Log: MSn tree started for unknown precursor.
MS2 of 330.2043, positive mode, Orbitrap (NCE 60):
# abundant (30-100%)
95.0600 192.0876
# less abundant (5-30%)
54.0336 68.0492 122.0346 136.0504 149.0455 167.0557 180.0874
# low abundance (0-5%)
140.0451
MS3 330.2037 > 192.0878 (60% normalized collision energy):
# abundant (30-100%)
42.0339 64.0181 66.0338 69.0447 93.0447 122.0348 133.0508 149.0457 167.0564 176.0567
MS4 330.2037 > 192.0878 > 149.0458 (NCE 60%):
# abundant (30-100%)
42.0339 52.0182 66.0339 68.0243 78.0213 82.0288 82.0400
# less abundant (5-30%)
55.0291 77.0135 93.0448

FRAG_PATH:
C16H24N7O+ -(C8H14N2)-> C8H10N5O+ -(C2H5N)-> C6H5N4O+
Q: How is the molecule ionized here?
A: [M+H]+
Q: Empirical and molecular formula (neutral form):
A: C16H23N7O
Q: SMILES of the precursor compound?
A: CC(C)(C)n1ncc2c(OC)nc(N(C)Cc3cnn(C)c3)nc21
